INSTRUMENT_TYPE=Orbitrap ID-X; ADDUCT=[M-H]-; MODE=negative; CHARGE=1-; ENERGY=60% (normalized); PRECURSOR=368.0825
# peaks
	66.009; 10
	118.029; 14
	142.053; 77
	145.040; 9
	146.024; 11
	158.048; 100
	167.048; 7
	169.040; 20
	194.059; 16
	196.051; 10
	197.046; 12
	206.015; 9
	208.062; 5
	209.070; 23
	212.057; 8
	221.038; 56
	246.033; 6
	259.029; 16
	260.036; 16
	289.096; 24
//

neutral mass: 369.0896
candidate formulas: C17H15N5O3S (+0.6 ppm), C14H22ClF2N3S2 (-3.8 ppm), C10H19ClF3N3O6 (-4.5 ppm); 61 CHNOPSFCl formulas within 5 ppm
formula: C17H15N5O3S
precursor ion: C17H14N5O3S-
fragments: 289.096 C16H11N5O-, 259.029 C11H7N4O2S-, 212.057 C10H6N5O-, 208.062 C11H6N5-, 197.046 C10H5N4O-
groups: sulfone, benzene ring, furan, pyrimidine
smiles: CS(=O)(=O)c1ccc(-c2cnc(NCc3ccco3)n3cnnc23)cc1
